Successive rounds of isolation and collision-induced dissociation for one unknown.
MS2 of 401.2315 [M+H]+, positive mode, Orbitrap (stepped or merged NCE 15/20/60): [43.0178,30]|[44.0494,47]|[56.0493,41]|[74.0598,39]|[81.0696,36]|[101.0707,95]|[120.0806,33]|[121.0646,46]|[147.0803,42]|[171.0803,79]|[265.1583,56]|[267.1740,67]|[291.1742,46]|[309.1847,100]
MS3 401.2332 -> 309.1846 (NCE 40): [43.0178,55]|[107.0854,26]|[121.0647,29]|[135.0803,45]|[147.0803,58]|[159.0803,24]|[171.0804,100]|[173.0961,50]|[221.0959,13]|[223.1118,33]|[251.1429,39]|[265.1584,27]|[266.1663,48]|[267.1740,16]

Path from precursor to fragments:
C24H33O5+ -(C3H8O3)-> C21H25O2+
Q: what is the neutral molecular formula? C24H32O5. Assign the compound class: Steroids and steroid derivatives / Pregnane steroids. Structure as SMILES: CCC(=O)OC1(C(C)=O)CCC2C3CCC4=CC(=O)C=CC4(C)C3C(O)CC21C. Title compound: deprodone propionate.
